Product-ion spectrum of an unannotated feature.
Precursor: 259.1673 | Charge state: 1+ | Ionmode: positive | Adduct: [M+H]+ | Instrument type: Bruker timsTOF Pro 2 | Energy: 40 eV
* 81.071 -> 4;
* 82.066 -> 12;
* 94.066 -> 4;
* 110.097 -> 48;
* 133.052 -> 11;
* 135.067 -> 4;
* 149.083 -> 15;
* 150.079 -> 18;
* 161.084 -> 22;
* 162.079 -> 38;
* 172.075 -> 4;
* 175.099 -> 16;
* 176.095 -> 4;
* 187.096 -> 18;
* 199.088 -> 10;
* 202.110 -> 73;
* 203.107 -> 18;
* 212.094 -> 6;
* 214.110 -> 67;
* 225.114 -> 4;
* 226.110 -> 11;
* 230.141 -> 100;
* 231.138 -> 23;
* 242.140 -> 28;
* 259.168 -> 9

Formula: C13H18N6
Groups: secondary amine; piperidine; pyrrolidine; pyrazole; pyrimidine
Smiles: Cn1ncc2c(N3CCCC4NCCC43)ncnc21
